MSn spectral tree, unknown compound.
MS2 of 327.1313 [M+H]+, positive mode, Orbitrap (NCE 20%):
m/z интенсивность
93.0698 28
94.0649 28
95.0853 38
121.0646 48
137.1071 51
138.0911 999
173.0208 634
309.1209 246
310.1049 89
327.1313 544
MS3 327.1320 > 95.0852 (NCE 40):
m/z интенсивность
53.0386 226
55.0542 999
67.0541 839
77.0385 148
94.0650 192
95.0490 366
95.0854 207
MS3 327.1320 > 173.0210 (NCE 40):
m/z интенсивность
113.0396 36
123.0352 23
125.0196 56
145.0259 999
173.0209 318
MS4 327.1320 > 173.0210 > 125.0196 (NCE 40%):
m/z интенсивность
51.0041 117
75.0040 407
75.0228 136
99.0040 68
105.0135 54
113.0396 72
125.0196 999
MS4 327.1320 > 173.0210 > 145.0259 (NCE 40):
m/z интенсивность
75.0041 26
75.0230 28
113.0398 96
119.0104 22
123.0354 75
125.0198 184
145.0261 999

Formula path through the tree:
C16H18F3N2O2+ -(C9H7F3N2O2)-> C7H11+
C16H18F3N2O2+ -(C8H14N2O)-> C8H4F3O+ -(CHFO)-> C7H3F2+
C16H18F3N2O2+ -(C8H14N2O)-> C8H4F3O+ -(CO)-> C7H4F3+
Formula	C16H17F3N2O2
Smiles	O=C1CCC(NC(=O)c2cccc(C(F)F)c2F)C2(CCC2)N1
